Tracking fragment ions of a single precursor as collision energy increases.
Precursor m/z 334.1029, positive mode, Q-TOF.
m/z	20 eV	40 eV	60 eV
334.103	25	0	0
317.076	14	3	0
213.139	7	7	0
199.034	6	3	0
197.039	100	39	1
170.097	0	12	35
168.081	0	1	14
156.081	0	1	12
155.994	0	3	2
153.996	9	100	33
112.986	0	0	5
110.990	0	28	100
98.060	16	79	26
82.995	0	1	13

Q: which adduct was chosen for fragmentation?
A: [M+H]+
Q: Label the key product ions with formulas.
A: 317.076 C16H14FN2O2S+; 153.996 C6H4NO2S+; 110.990 C5H3OS+; 98.060 C5H8NO+; 82.995 C4H3S+
Q: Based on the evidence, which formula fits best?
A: C16H16FN3O2S
Q: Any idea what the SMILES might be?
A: NC(=O)c1ccc(C(=O)N2CCNCC2c2cccc(F)c2)s1
